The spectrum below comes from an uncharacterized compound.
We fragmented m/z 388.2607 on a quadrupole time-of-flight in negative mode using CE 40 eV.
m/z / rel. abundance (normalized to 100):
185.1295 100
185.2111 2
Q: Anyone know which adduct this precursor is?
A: [M-H]-
Q: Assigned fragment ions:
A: 185.1295 C9H17N2O2-
Q: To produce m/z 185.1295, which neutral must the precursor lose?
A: C13H17NO
Q: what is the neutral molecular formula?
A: C22H35N3O3
Q: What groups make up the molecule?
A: carboxylic acid; tertiary amine; urea; benzene ring
Q: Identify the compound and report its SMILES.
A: C(C(=O)O)N(C)C1CCCN(C(=O)NC(c2ccccc2C)C(C)(C)C)CC1
